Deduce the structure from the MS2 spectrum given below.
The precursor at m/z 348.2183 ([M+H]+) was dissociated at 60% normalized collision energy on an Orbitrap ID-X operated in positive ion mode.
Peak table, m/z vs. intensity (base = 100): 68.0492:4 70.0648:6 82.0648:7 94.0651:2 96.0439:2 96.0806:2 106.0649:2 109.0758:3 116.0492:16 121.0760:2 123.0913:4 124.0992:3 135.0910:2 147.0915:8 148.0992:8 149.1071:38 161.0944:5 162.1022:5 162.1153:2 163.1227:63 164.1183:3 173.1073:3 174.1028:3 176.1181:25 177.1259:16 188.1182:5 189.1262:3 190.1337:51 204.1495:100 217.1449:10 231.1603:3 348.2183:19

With [M+H]+ as the ion type, we get M = 348.2183 - 1.0073 = 347.2110.
With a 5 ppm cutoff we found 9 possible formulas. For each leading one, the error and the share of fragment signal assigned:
C21H25N5 +0.1 ppm, 99%
C13H29N7O2S +2.0 ppm, 42%
C18H26FN5O -3.2 ppm, 100%
Candidate C21H25N5 preferred (+0.1 ppm, RDBE 12); candidates such as C18H26FN5O achieve the same coverage only with more heteroatom kinds.
Taking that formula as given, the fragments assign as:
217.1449 C12H17N4+, loss of C9H9N
204.1495 C12H18N3+, loss of C9H8N2
190.1337 C11H16N3+, loss of C10H10N2
177.1259 C10H15N3+, loss of C11H11N2
176.1181 C10H14N3+, loss of C11H12N2
149.1071 C9H13N2+, loss of C12H13N3
148.0992 C9H12N2+, loss of C12H14N3
147.0915 C9H11N2+, loss of C12H15N3
116.0492 C8H6N+, loss of C13H20N4
Explained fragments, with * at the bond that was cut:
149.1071 *c1nc(C2CC2)nc(C)c1C
148.0992 *c1nc(C2CC2)nc(C)c1C
147.0915 *c1nc(C2CC2)nc(C)c1C
116.0492 *Cc1ccc(C#N)cc1
Annotation: Cc1nc(C2CC2)nc(N2CCN(Cc3ccc(C#N)cc3)CC2)c1C, C21H25N5
